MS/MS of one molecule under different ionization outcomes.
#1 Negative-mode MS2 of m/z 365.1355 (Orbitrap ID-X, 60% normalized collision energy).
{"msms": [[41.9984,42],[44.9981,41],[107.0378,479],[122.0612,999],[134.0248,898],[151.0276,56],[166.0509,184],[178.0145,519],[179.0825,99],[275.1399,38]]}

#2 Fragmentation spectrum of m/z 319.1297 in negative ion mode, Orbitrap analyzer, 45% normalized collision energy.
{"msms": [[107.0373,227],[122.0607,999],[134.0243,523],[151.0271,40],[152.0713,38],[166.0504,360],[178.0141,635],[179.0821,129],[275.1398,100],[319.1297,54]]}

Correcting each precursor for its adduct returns 320.1373 from 365.1355 as [M+HCOO]-, 320.1370 from 319.1297 as [M-H]-.
- what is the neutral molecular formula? C16H20N2O5
- Assign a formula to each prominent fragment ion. from the [M+HCOO]- precursor, 178.0145 C8H4NO4-, 166.0509 C8H8NO3-, 134.0248 C7H4NO2-, 122.0612 C7H8NO-, 107.0378 C6H5NO-
- Tentative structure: COc1cc(NC(=O)CN2CCCCCC2=O)ccc1C(=O)O
